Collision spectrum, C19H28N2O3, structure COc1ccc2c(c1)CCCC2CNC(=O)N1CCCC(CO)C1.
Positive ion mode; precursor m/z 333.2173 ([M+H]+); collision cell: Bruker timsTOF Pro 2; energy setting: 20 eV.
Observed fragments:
strong (>30%): 116.108 [C6H14NO+] 175.113 [C12H15O+] 333.218 [C19H29N2O3+]
medium (5-30%): 98.097 [C6H12N+] 142.087 [C7H12NO2+]
weak (<5%): 88.040 192.139 [C12H18NO+] 218.118 [C13H16NO2+]
Collision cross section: 175.3
